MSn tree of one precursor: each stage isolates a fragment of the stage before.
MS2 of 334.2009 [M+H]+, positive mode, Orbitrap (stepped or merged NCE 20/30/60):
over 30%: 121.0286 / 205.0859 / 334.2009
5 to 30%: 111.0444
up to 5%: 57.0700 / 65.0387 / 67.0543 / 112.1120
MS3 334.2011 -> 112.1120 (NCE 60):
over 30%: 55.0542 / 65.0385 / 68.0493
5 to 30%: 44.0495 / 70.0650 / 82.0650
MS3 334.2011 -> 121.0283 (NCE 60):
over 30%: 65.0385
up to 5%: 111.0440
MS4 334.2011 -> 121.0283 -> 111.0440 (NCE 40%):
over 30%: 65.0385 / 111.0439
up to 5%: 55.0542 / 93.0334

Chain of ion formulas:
C19H28NO4+ -(C12H14O4)-> C7H14N+
C19H28NO4+ -(C12H23NO2)-> C7H5O2+
{"formula": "C19H27NO4", "smiles": "CC1(CO)CCCN(C(=O)c2ccc(OC3CCOCC3)cc2)C1", "name": "{3-methyl-1-[4-(oxan-4-yloxy)benzoyl]piperidin-3-yl}methanol"}
